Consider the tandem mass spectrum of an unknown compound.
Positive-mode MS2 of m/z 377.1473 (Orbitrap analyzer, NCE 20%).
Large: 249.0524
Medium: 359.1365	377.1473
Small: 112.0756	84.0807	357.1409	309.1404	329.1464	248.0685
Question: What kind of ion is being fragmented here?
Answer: [M+H]+
Question: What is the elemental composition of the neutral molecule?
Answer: C20H19F3N2O2
Question: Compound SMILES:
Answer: c1cc(-c2ccccc2C(=O)NC2CCCCNC2=O)ccc1C(F)(F)F
